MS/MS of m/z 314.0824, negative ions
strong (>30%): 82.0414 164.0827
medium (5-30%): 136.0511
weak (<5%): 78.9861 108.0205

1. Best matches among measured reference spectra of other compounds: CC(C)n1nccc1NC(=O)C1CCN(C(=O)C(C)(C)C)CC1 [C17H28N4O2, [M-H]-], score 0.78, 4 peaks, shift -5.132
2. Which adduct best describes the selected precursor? [M-H]-
3. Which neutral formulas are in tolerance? C12H17N3O5S (+2.5 ppm), C11H19ClFNO6 (+3.8 ppm), C9H16ClF2N5O3 (-4.1 ppm), C10H14ClF4N5 (+7.3 ppm); 53 CHNOPSFCl formulas within 10 ppm
4. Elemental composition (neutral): C12H17N3O5S
5. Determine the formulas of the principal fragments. 164.0827 C8H10N3O-; 136.0511 C6H6N3O-; 82.0414 C3H4N3-; 78.9861 CH3O2S-
6. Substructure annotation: carboxylic acid; amide; sulfone; pyrazole
7. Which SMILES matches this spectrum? CS(=O)(=O)CCn1ccc(NC(=O)C2(C(=O)O)CCC2)n1
8. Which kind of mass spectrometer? Bruker timsTOF Pro 2
9. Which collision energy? 40 eV
10. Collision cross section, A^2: 177.0
